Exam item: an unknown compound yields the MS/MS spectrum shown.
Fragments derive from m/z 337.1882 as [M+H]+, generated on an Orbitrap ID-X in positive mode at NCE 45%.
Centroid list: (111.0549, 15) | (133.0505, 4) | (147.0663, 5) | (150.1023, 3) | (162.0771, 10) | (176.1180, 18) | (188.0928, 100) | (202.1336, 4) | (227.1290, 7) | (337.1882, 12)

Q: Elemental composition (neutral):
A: C17H20N8
Q: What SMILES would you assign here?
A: Cc1cc(N2CCN(c3ncnc4[nH]ncc34)CC2)nc(C2CC2)n1
